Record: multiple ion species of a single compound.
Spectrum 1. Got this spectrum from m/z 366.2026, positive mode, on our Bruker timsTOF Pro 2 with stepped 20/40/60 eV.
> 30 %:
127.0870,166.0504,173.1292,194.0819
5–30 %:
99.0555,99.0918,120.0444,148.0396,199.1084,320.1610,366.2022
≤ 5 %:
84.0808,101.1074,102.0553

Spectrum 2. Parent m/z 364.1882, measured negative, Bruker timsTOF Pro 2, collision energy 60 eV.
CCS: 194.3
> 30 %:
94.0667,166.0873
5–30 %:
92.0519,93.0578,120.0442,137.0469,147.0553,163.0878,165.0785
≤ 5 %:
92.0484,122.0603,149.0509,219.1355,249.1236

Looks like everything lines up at 365.1953 from 366.2026 as [M+H]+; 365.1955 from 364.1882 as [M-H]- neutral.
Provide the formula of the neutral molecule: C18H27N3O5
Fragment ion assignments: from the [M-H]- precursor, 166.0873 C9H12NO2-; 163.0878 C9H11N2O-; 120.0442 C7H6NO-; 94.0667 C6H8N-; 92.0519 C6H6N-
Proposed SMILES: CCOC(=O)c1c(C)[nH]c(C(=O)N2CCCN(C(=O)OCC)CC2)c1C
